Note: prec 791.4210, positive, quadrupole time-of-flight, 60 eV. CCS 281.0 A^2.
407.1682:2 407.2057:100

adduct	[2M+Na]+
neutral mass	384.2161
formula	C21H28N4O3
fragments	407.2057 C21H28N4NaO3+
